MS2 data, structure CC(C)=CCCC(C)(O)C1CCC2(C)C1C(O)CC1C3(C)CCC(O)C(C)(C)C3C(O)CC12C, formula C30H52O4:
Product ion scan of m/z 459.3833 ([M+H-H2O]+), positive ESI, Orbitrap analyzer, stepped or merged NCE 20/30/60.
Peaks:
81.0697(100)[C6H9+] 207.1748(95)[C14H23O+]
107.0853(91)[C8H11+] 95.0853(86)[C7H11+]
109.1010(78)[C8H13+] 119.0854(74)[C9H11+]
203.1797(72)[C15H23+] 187.1482(65)[C14H19+]
133.1012(59)[C10H13+] 145.1011(56)[C11H13+]
121.1011(52)[C9H13+] 147.1168(50)[C11H15+]
189.1639(49)[C14H21+] 123.1167(45)[C9H15+]
105.0698(41)[C8H9+] 217.1953(40)[C16H25+]
